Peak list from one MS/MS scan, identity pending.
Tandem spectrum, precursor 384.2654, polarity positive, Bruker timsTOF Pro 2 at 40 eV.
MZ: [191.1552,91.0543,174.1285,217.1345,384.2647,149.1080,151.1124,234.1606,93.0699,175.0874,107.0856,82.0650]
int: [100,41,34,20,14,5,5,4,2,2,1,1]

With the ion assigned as [M+H]+, the free molecule has mass 384.2654 - 1.0073 = 383.2581.
Filtering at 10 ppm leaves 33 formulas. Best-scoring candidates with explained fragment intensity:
C20H34FN3O3 -0.8 ppm, 89%
C23H33N3O2 +2.2 ppm, 98%
C16H30FN9O +6.2 ppm, 99%
C21H32F3N3 +8.6 ppm, 87%
Parsimony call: C23H33N3O2 (+2.2 ppm, RDBE 9) beats C16H30FN9O, which covers the fragments equally but needs more heteroatom kinds.
Annotated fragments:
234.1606 C13H20N3O+, loss of C10H14O
217.1345 C13H17N2O+, loss of C10H17NO
191.1552 C12H19N2+, loss of C11H15NO2
174.1285 C12H16N+, loss of C11H18N2O2
151.1124 C10H15O+, loss of C13H19N3O
149.1080 C9H13N2+, loss of C14H21NO2
91.0543 C7H7+, loss of C16H27N3O2; benzyl/tropylium
Substructures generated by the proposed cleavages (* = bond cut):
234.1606 *NC(=O)NC1CC(C)N(Cc2ccccc2)C1
217.1345 *C(=O)NC1CC(C)N(Cc2ccccc2)C1
191.1552 *NC1CC(C)N(Cc2ccccc2)C1
174.1285 *C1CC(C)N(Cc2ccccc2)C1
Annotated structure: 3-(1-benzyl-5-methylpyrrolidin-3-yl)-1-(3-hydroxyadamantan-1-yl)urea (C23H33N3O2), C12(NC(=O)NC3CC(C)N(Cc4ccccc4)C3)CC3CC(CC(O)(C3)C1)C2
